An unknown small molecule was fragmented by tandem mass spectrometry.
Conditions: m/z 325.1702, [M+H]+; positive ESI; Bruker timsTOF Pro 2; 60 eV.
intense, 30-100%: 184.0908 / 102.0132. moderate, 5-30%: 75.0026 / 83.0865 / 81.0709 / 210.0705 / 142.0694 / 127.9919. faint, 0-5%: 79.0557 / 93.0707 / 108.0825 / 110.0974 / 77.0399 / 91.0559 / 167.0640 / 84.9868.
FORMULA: C15H24N4O2S
SMILES: s1c(NC(=O)NC2CCC(O)CC2)nnc1C1CCCCC1
